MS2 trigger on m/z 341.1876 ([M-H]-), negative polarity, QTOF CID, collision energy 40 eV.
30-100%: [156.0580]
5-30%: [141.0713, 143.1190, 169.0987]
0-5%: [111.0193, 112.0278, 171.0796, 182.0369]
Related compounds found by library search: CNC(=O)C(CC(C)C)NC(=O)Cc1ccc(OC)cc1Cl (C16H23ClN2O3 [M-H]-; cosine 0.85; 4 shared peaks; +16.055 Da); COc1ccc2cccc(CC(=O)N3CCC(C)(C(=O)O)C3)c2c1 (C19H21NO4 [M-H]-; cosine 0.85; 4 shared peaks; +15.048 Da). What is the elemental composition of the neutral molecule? C20H26N2O3. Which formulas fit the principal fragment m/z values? 169.0987 C8H13N2O2-; 156.0580 C11H8O-; 143.1190 C7H15N2O-; 141.0713 C11H9-; 112.0278 C4H4N2O2-. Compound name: 2-[2-(7-methoxynaphthalen-1-yl)acetamido]-2,4-dimethylpentanamide. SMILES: COc1ccc2cccc(CC(=O)NC(C)(CC(C)C)C(N)=O)c2c1.
